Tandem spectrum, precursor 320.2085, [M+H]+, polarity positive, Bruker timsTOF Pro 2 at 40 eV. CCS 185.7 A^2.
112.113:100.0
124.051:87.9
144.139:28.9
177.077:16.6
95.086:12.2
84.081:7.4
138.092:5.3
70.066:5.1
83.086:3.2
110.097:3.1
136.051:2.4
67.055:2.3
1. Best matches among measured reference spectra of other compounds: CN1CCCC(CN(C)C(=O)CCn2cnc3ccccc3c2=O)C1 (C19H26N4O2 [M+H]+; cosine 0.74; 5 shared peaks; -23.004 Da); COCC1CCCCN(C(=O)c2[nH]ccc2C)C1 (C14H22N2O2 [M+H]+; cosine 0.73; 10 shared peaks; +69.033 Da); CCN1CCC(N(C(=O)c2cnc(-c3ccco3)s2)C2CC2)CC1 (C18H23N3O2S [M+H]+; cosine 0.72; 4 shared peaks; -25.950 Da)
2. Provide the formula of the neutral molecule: C16H25N5O2
3. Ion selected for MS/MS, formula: C16H26N5O2+
4. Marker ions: 84.081 = tetrahydropyridinium (piperidine type)
5. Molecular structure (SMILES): COCCC1CCN(C(=O)Nc2cc(C)n(CCC#N)n2)CC1
6. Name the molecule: N-[1-(2-cyanoethyl)-5-methyl-1H-pyrazol-3-yl]-4-(2-methoxyethyl)piperidine-1-carboxamide
